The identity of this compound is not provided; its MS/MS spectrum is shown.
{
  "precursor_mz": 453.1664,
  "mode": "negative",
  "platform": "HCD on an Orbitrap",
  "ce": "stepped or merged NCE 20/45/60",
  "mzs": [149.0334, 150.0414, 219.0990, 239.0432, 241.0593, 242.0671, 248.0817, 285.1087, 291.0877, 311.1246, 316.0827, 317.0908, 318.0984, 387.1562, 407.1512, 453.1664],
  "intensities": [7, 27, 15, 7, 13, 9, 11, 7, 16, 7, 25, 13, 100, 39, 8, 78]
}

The [M-H]- assignment implies a neutral mass of 453.1664 + 1.0073 = 454.1737 Da.
Mass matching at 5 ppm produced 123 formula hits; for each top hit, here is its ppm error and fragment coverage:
C20H31ClN6S2 -0.7 ppm, 97%
C15H23ClF4N10 +1.1 ppm, 97%
C25H22N6O3 -3.7 ppm, 100%
Going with C25H22N6O3 here - most fragments fit it, -3.7 ppm off, RDBE 18.
Key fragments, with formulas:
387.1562 C21H19N6O2-, loss of C4H2O
318.0984 C17H12N5O2-, loss of C8H9NO
316.0827 C17H10N5O2-, loss of C8H11NO
285.1087 C13H13N6O2-, loss of C12H8O
242.0671 C11H8N5O2-, loss of C14H13NO
241.0593 C11H7N5O2-, loss of C14H14NO
219.0990 C9H11N6O-, loss of C16H10O2
150.0414 C5H4N5O-, loss of C20H17NO2
149.0334 C5H3N5O-, loss of C20H18NO2
Which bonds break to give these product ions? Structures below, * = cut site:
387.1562 *N1CCC(n2c(=O)n(-c3ccc(Oc4ccccc4)cc3)c3c(N)ncnc32)C1
318.0984 *n1c(=O)n(-c2ccc(Oc3ccccc3)cc2)c2c(N)ncnc21
316.0827 *n1c(=O)n(-c2ccc(Oc3ccccc3)cc2)c2c(N)ncnc21
285.1087 *n1c(=O)n(C2CCN(C(=O)C#CC)C2)c2ncnc(N)c21
So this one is Tirabrutinib, C25H22N6O3, with SMILES n1cnc(N)c2c1n(C1CCN(C(=O)C#CC)C1)c(=O)n2-c1ccc(Oc2ccccc2)cc1.
Any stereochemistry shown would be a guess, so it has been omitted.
